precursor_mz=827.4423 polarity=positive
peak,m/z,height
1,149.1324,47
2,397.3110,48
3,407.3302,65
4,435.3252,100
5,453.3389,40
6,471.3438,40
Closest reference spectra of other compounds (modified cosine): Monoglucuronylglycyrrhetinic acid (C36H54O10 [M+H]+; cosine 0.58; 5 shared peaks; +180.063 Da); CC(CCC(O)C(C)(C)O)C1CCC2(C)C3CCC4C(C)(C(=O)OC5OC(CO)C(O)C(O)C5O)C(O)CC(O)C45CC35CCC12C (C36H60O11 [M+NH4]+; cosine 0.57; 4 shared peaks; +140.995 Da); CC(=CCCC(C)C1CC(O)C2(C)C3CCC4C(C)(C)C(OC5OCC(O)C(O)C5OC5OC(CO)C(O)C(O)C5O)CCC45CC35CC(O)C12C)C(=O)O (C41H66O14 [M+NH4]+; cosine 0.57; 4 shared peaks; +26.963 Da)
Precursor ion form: [M+H]+
Neutral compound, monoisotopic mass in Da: 826.4351
Give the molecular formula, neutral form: C42H66O16
Assigned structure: CC1(C)CCC2(C(=O)OC3OC(CO)C(O)C(O)C3O)CCC3(C)C(=CCC4C5(C)CCC(OC6OC(C(=O)O)C(O)C(O)C6O)C(CO)(CO)C5CCC43C)C2C1
Instrument: Orbitrap ID-X
CE: 20% (normalized)
